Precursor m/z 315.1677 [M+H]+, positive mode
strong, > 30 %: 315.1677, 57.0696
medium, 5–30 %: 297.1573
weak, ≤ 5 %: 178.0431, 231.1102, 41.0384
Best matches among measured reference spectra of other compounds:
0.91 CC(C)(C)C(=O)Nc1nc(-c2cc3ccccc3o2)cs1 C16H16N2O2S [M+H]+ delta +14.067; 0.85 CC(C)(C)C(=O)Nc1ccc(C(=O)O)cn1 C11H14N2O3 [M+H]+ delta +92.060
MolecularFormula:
C16H21F3N2O
Groups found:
amide; aniline nitrogen; benzene ring; pyrrolidine; trifluoromethyl
Structure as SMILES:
CC(C)(C)C(=O)Nc1cc(C(F)(F)F)ccc1N1CCCC1
MS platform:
Orbitrap ID-X
Which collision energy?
NCE 20/30/45/60 merged
